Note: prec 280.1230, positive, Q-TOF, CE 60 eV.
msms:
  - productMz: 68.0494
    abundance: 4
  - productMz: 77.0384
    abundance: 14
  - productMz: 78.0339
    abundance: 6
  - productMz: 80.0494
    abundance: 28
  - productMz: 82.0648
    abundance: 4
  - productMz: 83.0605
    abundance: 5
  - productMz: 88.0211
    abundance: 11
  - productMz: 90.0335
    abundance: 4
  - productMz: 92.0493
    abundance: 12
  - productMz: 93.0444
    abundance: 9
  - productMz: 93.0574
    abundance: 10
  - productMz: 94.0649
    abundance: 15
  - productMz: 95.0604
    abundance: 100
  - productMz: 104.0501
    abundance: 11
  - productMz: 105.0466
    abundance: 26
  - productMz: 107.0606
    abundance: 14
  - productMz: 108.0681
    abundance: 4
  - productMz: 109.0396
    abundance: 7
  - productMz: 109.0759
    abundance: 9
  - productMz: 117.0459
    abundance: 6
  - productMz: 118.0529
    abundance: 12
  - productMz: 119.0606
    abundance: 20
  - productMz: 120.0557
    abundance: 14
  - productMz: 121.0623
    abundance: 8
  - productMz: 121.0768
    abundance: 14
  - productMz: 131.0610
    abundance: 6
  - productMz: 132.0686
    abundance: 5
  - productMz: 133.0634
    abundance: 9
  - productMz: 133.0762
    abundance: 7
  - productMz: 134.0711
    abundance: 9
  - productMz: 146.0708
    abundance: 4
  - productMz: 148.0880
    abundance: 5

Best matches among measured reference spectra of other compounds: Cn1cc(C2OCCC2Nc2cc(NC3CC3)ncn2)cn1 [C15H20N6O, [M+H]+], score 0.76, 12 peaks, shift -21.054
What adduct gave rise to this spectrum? [M+H]+
Formula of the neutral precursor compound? C12H17N5OS
Annotated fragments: 121.0768 C7H9N2+, 120.0557 C6H6N3+, 119.0606 C7H7N2+, 118.0529 C7H6N2+, 107.0606 C6H7N2+, 95.0604 C5H7N2+, 92.0493 C6H6N+, 80.0494 C5H6N+
Candidate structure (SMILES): CCc1nsc(NC2CCOC2c2cnn(C)c2)n1
